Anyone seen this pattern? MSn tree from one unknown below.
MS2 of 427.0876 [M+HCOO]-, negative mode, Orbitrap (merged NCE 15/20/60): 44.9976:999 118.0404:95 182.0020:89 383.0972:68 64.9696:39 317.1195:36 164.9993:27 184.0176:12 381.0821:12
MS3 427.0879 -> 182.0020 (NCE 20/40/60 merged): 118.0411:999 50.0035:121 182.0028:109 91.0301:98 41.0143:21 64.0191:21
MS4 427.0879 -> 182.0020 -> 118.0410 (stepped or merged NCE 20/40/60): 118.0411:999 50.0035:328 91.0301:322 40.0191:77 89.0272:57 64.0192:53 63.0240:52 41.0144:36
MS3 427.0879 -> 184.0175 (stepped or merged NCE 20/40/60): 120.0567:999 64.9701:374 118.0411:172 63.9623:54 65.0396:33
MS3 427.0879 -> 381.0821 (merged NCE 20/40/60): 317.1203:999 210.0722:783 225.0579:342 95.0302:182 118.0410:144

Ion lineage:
C20H16FN4O4S- -(CH2O2)-> C19H14FN4O2S-
Which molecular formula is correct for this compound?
C19H15FN4O2S
Please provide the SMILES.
c1ccccc1CN(c1cccc(F)c1)S(=O)(=O)c1ccc2nncn2c1
Any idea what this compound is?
N-BENZYL-N-(3-FLUOROPHENYL)-[1,2,4]TRIAZOLO[4,3-A]PYRIDINE-6-SULFONAMIDE
